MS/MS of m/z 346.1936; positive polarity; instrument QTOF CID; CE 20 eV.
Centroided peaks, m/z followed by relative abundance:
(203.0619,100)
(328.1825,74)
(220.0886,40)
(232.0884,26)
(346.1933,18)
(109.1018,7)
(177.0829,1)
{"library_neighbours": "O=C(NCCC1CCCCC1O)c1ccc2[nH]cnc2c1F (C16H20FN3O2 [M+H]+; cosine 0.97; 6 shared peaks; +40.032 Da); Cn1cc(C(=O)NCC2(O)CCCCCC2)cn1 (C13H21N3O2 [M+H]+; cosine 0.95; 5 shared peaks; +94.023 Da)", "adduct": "[M+H]+", "neutral_mass": "345.1853", "formula": "C19H24FN3O2", "fragments": "328.1825 C19H23FN3O+; 220.0886 C11H11FN3O+; 203.0619 C11H8FN2O+", "neutral_losses": "H2O (water) to 328.1825", "smiles": "c1(C(=O)NCC2(C)CCCCC2O)cc(-c2cnn(C)c2)ccc1F"}
